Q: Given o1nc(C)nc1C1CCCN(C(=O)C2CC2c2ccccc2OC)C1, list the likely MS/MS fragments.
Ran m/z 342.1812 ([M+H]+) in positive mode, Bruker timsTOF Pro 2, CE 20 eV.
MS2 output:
147.0811 91
160.0525 98
168.1138 376
175.0761 999
194.0931 36
342.1818 415
